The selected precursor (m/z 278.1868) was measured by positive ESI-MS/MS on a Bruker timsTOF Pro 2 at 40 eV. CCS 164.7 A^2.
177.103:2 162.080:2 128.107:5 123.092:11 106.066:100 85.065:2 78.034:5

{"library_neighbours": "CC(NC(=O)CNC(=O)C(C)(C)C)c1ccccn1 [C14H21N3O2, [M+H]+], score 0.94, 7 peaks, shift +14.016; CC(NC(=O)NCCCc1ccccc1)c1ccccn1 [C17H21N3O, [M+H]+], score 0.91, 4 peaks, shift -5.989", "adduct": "[M+H]+", "candidate_formulas": "C15H23N3O2 (+1.8 ppm), C12H24FN3O3 (-2.3 ppm), C14H28ClNO2 (-4.8 ppm); 7 CHNOPSFCl formulas within 10 ppm", "formula": "C15H23N3O2", "groups": "amide; pyridine", "smiles": "CC(NC(=O)C(C)(C)C)C(=O)NC(C)c1ccccn1", "name": "2-(2,2-dimethylpropanamido)-N-[1-(pyridin-2-yl)ethyl]propanamide"}
